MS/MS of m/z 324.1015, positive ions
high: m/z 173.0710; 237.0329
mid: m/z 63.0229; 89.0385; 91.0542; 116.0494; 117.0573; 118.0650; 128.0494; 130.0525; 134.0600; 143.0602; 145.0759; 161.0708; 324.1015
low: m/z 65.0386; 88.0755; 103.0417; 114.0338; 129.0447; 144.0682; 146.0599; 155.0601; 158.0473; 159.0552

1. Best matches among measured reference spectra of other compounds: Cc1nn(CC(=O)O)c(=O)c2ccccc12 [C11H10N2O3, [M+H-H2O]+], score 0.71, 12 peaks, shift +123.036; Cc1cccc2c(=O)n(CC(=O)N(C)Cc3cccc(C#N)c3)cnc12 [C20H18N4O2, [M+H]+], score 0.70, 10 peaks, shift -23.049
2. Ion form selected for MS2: [M+H]+
3. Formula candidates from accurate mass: C14H17N3O4S (+0.8 ppm), C14H15ClFN5O (-2.1 ppm), C11H21ClF3NO2S (+2.7 ppm), C15H10FN7O (+3.5 ppm), C13H22ClNO4S (-4.9 ppm); 36 CHNOPSFCl formulas within 5 ppm
4. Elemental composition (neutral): C14H17N3O4S
5. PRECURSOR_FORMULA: C14H18N3O4S+
6. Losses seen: C4H9NO (morpholine) to 237.0329
7. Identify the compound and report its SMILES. COc1ccc2cccc(NS(=O)(=O)N3CCOCC3)c2n1
8. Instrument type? Orbitrap ID-X, MSn scans merged into one pseudo-MS2
9. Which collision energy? NCE 15/20/40/60 merged
